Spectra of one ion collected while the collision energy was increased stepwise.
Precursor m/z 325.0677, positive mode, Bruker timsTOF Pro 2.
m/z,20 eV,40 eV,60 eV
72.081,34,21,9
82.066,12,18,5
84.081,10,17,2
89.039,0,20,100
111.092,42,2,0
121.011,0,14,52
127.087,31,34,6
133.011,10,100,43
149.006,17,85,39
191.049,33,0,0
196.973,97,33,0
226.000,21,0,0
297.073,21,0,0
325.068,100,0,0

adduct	[M+H]+
fragments	297.073 C13H17N2O2S2+; 226.000 C9H8NO2S2+; 196.973 C8H5O2S2+; 133.011 C8H5S+; 127.087 C6H11N2O+; 111.092 C6H11N2+; 84.081 C5H10N+; 82.066 C5H8N+
formula	C14H16N2O3S2
smiles	CC1(C)CNC(=O)CN1S(=O)(=O)c1csc2ccccc12
